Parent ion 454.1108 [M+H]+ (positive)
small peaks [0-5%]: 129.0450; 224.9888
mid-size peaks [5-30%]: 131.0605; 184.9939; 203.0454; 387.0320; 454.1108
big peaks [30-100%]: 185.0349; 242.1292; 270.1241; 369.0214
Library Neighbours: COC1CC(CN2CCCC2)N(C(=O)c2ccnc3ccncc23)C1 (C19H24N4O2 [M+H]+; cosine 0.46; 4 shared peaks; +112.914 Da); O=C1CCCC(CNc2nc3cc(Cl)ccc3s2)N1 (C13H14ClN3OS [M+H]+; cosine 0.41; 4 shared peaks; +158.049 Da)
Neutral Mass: 453.1026
Candidate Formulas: C10H23ClF2N9O3PS (-0.8 ppm), C22H20ClN5O2S (+2.0 ppm), C15H20ClF3N7O2P (-4.7 ppm); 146 CHNOPSFCl formulas within 5 ppm
Formula: C22H20ClN5O2S
Fragments: 369.0214 C17H10ClN4O2S+; 270.1241 C15H16N3O2+; 185.0349 C10H5N2O2+
Neutral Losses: C5H11N (piperidine) to 369.0214
Class: Organoheterocyclic compounds > Benzopyrazoles > Indazoles
Name: N~1~-(6-CHLORO-1,3-BENZOTHIAZOL-2-YL)-2-[3-(PIPERIDINOCARBONYL)-1H-INDAZOL-1-YL]ACETAMIDE
Smiles: O=C(Cn1nc(C(=O)N2CCCCC2)c2ccccc21)Nc1nc2ccc(Cl)cc2s1
Instrument: Orbitrap ID-X
Collision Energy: NCE 30%
